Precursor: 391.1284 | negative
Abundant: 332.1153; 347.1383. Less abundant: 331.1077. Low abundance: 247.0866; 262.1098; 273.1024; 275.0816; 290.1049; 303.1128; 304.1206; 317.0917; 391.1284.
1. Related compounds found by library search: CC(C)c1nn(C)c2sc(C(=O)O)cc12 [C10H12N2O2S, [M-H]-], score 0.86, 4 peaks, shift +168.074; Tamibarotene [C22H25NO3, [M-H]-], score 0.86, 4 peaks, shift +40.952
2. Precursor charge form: [M-H]-
3. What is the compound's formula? C22H20N2O5
4. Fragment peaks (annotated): 347.1383 C21H19N2O3-; 332.1153 C20H16N2O3-; 331.1077 C20H15N2O3-; 317.0917 C19H13N2O3-; 303.1128 C19H15N2O2-
5. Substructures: lactone, phenol, alcohol, benzene ring, pyridine
6. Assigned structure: CCc1c2c(nc3ccc(O)cc13)-c1cc3c(c(=O)n1C2)COC(=O)C3(O)CC
7. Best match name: 7-Ethyl-10-hydroxycamptothecin
8. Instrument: Orbitrap ID-X
9. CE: merged NCE 15/20/30/60
